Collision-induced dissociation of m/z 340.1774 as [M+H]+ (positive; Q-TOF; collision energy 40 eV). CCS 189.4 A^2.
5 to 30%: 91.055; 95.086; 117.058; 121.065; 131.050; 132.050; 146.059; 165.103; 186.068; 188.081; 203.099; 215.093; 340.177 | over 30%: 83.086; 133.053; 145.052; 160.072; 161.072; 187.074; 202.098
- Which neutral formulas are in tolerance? C18H21N5O2 (+1.8 ppm), C16H26N3O3P (-3.1 ppm), C15H27F2NO3S (+6.3 ppm), C13H27FN3O4P (-6.5 ppm), C15H22F5N3 (-9.6 ppm); 33 CHNOPSFCl formulas within 10 ppm
- Which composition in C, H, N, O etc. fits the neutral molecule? C18H21N5O2
- Assign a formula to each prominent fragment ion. 215.093 C11H11N4O+; 186.068 C10H8N3O+; 165.103 C9H13N2O+; 91.055 C7H7+; 83.086 C6H11+
- Identify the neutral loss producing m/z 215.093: C7H11NO
- Write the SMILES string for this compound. COc1ccccc1-c1cn(Cc2noc(C3CCCCC3)n2)nn1
